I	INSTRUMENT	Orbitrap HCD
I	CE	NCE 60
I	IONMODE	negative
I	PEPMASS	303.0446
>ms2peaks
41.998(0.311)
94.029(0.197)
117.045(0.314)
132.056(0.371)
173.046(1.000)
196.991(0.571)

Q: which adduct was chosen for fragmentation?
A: [M-H]-
Q: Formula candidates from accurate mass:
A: C11H16ClF3O2S (+2.3 ppm), C14H10ClFN4O (-2.8 ppm), C7H9F5N6S (-3.6 ppm), C15H8N6S (-4.1 ppm), C9H12F4N2O3S (+4.6 ppm); 38 CHNOPSFCl formulas within 5 ppm
Q: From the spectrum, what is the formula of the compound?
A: C14H10ClFN4O
Q: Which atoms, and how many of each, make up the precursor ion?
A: C14H9ClFN4O-
Q: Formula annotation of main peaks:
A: 173.046 C8H5N4O-; 132.056 C7H6N3-; 117.045 C7H5N2-
Q: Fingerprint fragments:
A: 41.998 = cyanate
Q: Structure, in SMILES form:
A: Cc1ccn2c(NC(=O)c3cc(F)ccc3Cl)nnc2c1
